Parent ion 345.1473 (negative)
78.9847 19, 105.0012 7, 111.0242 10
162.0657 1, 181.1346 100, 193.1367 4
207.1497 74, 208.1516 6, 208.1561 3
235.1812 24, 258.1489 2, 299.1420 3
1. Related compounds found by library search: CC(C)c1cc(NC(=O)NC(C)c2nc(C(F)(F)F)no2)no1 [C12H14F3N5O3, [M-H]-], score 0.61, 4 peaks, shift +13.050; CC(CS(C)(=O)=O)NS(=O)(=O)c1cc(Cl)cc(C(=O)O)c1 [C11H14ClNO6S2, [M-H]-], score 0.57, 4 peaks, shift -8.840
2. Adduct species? [M+HCOO]-
3. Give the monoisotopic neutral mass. 300.1508
4. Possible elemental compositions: C10H26ClN4O2P (+3.0 ppm), C13H26ClFO4 (-4.2 ppm), C14H24N2O3S (-5.6 ppm), C12H18F2N6O (-6.4 ppm), C13H24F3O2P (+8.3 ppm); 31 CHNOPSFCl formulas within 10 ppm
5. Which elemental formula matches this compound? C14H24N2O3S
6. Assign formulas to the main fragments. 235.1812 C14H23N2O-; 207.1497 C12H19N2O-; 181.1346 C10H17N2O-; 105.0012 C3H5O2S-; 78.9847 CH3O2S-
7. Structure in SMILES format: O=C(CN1CCS(=O)(=O)CC1)NCC1(C2CC2)CCC1
8. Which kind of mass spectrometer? Bruker timsTOF Pro 2
9. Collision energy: 40 eV
10. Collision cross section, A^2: 181.1
